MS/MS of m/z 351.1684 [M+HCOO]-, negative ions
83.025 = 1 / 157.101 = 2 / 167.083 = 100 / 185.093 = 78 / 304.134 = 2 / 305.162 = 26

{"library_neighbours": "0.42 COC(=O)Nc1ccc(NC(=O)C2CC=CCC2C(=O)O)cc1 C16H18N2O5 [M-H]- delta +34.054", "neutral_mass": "306.1692", "candidate_formulas": "C14H27ClN2O3 (-2.7 ppm), C15H22N4O3 (+3.3 ppm), C13H24F2N4S (+4.0 ppm), C20H22N2O (-9.9 ppm); 17 CHNOPSFCl formulas within 10 ppm", "formula": "C15H22N4O3", "neutral_losses": "CH2O2 (formic acid from the adduct) to 305.162", "groups": "amide, lactam, alcohol", "smiles": "Cc1nccnc1CCNC(=O)CN1CCCCC(O)C1=O", "name": "2-(3-hydroxy-2-oxoazepan-1-yl)-N-[2-(3-methylpyrazin-2-yl)ethyl]acetamide", "instrument": "Bruker timsTOF Pro 2", "collision_energy": "20 eV", "ccs": "183.8"}
